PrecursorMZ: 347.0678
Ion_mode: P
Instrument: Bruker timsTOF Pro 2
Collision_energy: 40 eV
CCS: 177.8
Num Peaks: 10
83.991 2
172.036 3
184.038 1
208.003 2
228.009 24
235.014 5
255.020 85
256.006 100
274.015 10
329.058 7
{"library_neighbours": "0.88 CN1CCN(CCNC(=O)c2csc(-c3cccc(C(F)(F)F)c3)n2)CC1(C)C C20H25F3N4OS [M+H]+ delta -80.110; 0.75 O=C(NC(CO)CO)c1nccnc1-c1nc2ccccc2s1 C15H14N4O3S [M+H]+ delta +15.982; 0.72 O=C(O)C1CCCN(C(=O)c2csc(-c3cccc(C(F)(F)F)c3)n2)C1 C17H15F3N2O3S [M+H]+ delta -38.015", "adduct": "[M+H]+", "formula": "C14H13F3N2O3S", "smiles": "O=C(NC(CO)CO)c1csc(-c2cccc(C(F)(F)F)c2)n1"}
